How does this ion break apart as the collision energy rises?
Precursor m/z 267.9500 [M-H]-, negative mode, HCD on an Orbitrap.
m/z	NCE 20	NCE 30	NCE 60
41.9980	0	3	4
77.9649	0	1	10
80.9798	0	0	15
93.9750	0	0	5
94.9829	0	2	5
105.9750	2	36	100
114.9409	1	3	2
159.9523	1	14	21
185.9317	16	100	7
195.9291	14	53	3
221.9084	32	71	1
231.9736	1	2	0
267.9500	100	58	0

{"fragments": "221.9084 C5HClNO3S2-, 195.9291 C4H3ClNO2S2-, 185.9317 C5NO3S2-, 159.9523 C4H2NO2S2-, 80.9798 C4HS-", "formula": "C7H8ClNO4S2", "smiles": "C(C)OC(=O)NS(=O)(=O)c1ccc(Cl)s1"}
